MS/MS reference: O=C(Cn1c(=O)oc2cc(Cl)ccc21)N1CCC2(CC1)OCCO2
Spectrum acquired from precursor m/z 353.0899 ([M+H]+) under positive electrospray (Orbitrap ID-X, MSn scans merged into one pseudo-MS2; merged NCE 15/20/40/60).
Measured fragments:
133.1011 (100), 83.0489 (21, C5H7O+), 105.0698 (20), 131.0854 (18), 126.0548 (17, C6H8NO2+), 91.0541 (15, C7H7+)
